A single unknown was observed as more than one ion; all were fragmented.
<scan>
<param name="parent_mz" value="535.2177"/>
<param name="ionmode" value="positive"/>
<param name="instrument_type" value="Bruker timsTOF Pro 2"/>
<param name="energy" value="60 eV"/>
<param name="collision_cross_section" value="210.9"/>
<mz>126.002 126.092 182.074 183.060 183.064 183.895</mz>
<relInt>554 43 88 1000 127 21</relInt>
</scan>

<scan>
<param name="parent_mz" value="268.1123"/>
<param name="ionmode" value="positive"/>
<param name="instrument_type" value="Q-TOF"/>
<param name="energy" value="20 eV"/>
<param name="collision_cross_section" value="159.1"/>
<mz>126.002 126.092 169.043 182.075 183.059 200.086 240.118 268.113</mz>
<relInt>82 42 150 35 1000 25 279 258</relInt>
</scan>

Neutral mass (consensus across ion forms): 267.1052 from 535.2177 as [2M+H]+, 267.1050 from 268.1123 as [M+H]+
formula: C12H17N3O2S
fragments: from the [2M+H]+ precursor, 183.060 C8H11N2OS+, 182.074 C8H12N3S+, 126.092 C7H12NO+, 126.002 C5H4NOS+
smiles: CCC1C(=O)N(C)CCN1C(=O)c1cc(C)sn1
